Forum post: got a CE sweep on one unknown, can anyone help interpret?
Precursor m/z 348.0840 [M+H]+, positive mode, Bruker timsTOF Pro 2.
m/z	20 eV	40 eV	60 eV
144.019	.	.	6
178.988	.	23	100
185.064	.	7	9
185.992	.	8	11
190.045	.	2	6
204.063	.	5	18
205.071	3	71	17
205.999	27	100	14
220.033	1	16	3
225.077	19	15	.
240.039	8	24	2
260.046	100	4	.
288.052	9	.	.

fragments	225.077 C12H9N4O+; 178.988 C7H3ClF3+
formula	C13H13ClF3N5O
smiles	CC(C)(NC(N)=O)c1cn(-c2ccc(Cl)cc2C(F)(F)F)nn1
